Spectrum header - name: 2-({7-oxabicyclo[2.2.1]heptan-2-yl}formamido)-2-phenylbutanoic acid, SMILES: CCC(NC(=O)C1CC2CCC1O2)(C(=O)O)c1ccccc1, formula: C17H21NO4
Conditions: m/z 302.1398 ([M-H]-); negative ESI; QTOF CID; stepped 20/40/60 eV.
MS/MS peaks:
97.0656 / 10 C6H9O-
238.1169 / 6
240.1401 / 14 C16H18NO-
258.1499 / 100 C16H20NO2-
Collision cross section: 249.6
